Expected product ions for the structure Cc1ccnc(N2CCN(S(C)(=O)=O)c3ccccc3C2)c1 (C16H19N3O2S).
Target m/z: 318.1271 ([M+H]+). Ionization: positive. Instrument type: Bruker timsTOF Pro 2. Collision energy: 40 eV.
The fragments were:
81.0580=4; 92.0500=9 = C6H6N+; 106.0657=5 = C7H8N+; 108.0688=25 = C6H8N2+; 109.0764=75 = C6H9N2+; 121.0767=6 = C7H9N2+; 130.0657=46 = C9H8N+; 131.0734=100 = C9H9N+; 133.0768=40 = C8H9N2+; 135.0923=13 = C8H11N2+; 224.1190=40 = C14H14N3+; 238.1345=11 = C15H16N3+
CCS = 164.4
